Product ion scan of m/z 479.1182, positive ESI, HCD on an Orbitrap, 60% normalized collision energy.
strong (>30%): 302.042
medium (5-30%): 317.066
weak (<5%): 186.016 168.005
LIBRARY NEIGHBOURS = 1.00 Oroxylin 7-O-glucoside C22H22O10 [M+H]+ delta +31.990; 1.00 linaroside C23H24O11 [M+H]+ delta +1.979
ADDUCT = [M+H]+
CANDIDATE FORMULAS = C22H22O12 (-0.4 ppm), C12H22F3N8O5PS (-3.0 ppm), C23H18N4O8 (-3.2 ppm); 218 CHNOPSFCl formulas within 5 ppm
FORMULA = C22H22O12
FRAGMENTS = 317.066 C16H13O7+, 302.042 C15H10O7+
NP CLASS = Shikimates and Phenylpropanoids; Flavonoids
SMILES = COc1c(OC2OC(CO)C(O)C(O)C2O)cc2oc(-c3ccc(O)c(O)c3)cc(=O)c2c1O
NAME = Nepitrin
REPORTED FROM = Salvia rosmarinus, Pentanema britannicum, Salvia officinalis, among others
